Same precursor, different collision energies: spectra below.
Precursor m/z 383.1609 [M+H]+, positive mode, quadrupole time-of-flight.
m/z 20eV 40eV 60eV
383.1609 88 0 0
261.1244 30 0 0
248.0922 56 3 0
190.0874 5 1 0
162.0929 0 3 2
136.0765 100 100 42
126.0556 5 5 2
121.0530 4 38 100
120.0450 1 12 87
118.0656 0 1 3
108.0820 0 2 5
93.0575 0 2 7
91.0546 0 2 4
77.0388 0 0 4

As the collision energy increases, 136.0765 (C8H10NO+) gives way to 121.0530 (C7H7NO+) as the dominant ion.
{"formula": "C21H22N2O5", "smiles": "COc1ccccc1N1CC(C(=O)N2CCOc3cc(O)ccc3C2)CC1=O"}
